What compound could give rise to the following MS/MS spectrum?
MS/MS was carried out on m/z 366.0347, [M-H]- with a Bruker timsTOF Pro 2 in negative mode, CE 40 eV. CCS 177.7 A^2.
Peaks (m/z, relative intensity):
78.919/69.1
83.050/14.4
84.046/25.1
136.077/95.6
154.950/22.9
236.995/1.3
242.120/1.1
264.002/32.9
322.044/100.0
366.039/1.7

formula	C16H18BrNO4
rdbe	8
groups	carboxylic acid, amide, benzene ring, aryl bromide
smiles	O=C(O)C1CC1C(=O)NC1(c2ccc(Br)cc2)CCOCC1
